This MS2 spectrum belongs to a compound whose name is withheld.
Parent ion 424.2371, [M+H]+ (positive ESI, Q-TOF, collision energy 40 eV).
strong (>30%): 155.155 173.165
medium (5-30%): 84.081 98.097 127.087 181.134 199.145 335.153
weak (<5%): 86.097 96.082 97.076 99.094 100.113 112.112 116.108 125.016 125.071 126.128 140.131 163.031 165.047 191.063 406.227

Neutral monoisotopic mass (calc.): 423.2289. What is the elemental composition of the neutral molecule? C22H34ClN3O3. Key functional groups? alcohol, tertiary amine, urea, benzene ring, piperazine, aryl chloride. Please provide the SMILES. CC1CN(C(=O)NCC2(c3cccc(Cl)c3)CCOCC2)CCN1CC(C)(C)O.
